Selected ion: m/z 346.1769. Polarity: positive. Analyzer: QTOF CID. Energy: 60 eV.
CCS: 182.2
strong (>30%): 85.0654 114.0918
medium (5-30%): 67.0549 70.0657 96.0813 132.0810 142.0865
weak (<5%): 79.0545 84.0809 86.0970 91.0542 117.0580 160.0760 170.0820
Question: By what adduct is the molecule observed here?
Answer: [M+H]+
Question: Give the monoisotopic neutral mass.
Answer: 345.1689
Question: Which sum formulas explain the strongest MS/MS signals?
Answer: 114.0918 C6H12NO+; 96.0813 C6H10N+; 85.0654 C5H9O+; 70.0657 C4H8N+; 67.0549 C5H7+
Question: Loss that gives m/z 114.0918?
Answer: C12H12N2O3
Question: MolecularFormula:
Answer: C18H23N3O4
Question: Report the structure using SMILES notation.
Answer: C1(=O)Cc2ccccc2N1CCNC(=O)CN1CCCCC(O)C1=O
